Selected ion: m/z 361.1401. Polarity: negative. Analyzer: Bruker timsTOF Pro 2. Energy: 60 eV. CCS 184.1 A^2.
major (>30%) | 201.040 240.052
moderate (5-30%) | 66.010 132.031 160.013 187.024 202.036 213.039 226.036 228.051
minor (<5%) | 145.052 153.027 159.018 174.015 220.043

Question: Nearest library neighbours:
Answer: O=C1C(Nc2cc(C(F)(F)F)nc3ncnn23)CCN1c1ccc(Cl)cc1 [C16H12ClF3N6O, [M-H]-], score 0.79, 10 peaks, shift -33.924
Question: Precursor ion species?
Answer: [M-H]-
Question: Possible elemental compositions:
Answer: C17H17F3N6 (+1.9 ppm), C10H22F3N6O3P (+8.5 ppm), C13H28FO8P (-8.9 ppm), C12H28FN2O5PS (+9.2 ppm), C9H27ClN8OS2 (+9.9 ppm); 92 CHNOPSFCl formulas within 10 ppm
Question: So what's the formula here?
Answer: C17H17F3N6
Question: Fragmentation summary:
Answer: 240.052 C9H5F3N5-; 228.051 C8H5F3N5-; 202.036 C6H3F3N5-; 201.040 C7H4F3N4-; 187.024 C6H2F3N4-
Question: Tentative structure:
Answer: CN1CCC(Nc2cc(C(F)(F)F)nc3ncnn23)C1c1ccccc1
